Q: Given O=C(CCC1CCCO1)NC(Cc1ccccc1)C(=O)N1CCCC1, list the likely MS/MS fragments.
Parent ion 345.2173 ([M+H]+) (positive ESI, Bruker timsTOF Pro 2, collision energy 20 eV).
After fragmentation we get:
72.0816 [42] | 85.0289 [3] | 120.0813 [17] | 127.0758 [100] | 219.1493 [5] |
246.1494 [73] | 274.1443 [66] | 345.2178 [4]
